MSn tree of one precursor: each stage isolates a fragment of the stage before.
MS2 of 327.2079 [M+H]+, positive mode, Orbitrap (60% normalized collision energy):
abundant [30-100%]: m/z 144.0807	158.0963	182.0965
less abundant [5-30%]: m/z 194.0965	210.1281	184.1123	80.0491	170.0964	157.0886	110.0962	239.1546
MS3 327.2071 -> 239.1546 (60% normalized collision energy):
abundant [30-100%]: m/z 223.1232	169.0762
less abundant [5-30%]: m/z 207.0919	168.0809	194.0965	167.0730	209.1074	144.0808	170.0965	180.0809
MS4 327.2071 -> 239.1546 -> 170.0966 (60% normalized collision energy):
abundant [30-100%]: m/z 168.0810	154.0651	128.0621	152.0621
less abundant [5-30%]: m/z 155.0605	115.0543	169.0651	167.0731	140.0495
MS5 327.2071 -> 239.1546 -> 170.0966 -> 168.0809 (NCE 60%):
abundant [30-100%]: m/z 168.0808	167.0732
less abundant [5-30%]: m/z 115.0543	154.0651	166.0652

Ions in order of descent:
C20H27N2O2+ -(C4H8O2)-> C16H19N2+ -(C4H7N)-> C12H12N+ -(H2)-> C12H10N+
Elemental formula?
C20H26N2O2
Q: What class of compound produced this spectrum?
Alkaloids and derivatives > Ajmaline-sarpagine alkaloids
SMILES:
CCC1C2CC3C4N(C)c5ccccc5C45CC(C2C5O)N3C1O
Compound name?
(+)-Ajmaline
Taxa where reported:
Rauvolfia serpentina, Rauvolfia volkensii, Rauvolfia verticillata, Rauvolfia yunnanensis, among others
